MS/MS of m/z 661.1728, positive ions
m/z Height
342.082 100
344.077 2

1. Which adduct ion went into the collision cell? [2M+Na]+
2. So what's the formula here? C13H21NO4S2
3. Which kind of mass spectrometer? Bruker timsTOF Pro 2
4. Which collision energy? 60 eV
5. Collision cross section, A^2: 253.2
